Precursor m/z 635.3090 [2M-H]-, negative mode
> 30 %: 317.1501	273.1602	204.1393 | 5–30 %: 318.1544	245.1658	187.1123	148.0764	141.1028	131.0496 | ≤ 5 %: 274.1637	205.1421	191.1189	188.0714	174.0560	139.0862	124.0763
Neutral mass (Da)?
318.1580
What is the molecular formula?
C17H22N2O4
Annotate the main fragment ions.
317.1501 C17H21N2O4-; 273.1602 C16H21N2O2-; 245.1658 C15H21N2O-; 204.1393 C13H18NO-; 187.1123 C13H15O-; 148.0764 C9H10NO-; 141.1028 C7H13N2O-; 131.0496 C9H7O-
SMILES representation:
N1CCN(C(=O)CCc2ccc(C(=O)O)cc2)C(C(C)C)C1=O
Instrument:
Bruker timsTOF Pro 2
Collision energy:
60 eV
Collision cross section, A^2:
244.1
